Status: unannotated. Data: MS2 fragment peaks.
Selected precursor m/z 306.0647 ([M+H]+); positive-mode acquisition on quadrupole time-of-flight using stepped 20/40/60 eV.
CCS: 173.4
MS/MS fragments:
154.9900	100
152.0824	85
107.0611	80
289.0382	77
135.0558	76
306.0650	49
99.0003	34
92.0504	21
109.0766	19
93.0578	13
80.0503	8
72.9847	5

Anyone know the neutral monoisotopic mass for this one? 305.0567
m/z 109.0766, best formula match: C6H9N2+
Formula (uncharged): C14H12ClN3O3
Does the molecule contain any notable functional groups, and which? amide, phenol, urea, benzene ring, aryl chloride
2D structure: NC(=O)Nc1ccc(NC(=O)c2c(O)cccc2Cl)cc1
